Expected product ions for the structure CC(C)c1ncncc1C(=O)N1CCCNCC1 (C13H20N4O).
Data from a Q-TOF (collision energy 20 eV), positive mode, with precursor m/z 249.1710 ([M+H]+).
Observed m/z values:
# > 30 %
149.0716 [C8H9N2O+]	249.1715 [C13H21N4O+]	206.1293 [C11H16N3O+]
# 5–30 %
101.1082 [C5H13N2+]	205.1344 [C12H17N2O+]
# ≤ 5 %
131.0614 [C8H7N2+]	151.0873 [C8H11N2O+]	232.1451 [C13H18N3O+]	99.0926 [C5H11N2+]
